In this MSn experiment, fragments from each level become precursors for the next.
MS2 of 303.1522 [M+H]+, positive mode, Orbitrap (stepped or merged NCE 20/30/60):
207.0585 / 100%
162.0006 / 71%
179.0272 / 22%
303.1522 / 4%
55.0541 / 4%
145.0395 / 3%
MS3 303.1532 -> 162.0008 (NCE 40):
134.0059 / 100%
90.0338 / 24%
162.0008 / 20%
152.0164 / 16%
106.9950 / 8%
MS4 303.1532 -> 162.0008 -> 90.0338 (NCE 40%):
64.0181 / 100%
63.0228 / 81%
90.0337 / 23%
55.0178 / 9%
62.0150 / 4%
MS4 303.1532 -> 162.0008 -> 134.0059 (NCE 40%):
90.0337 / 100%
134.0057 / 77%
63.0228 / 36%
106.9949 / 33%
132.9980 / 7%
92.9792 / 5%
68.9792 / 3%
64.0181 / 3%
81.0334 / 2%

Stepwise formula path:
C17H23N2OS+ -(C9H19N)-> C8H4NOS+ -(CO)-> C7H4NS+
{"formula": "C17H22N2OS", "smiles": "CCSc1nc2ccccc2c(=O)n1C1CCC(C)CC1", "name": "2-(ethylsulfanyl)-3-(4-methylcyclohexyl)-3,4-dihydroquinazolin-4-one"}
